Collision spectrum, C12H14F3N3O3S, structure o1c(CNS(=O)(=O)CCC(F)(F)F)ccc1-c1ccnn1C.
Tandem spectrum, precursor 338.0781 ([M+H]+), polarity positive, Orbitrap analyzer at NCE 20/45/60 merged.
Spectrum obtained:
strong (>30%): 161.071 162.066 338.078
medium (5-30%): 119.060 147.055 149.071 176.082 177.090
weak (<5%): 106.065 133.076 148.063 178.098
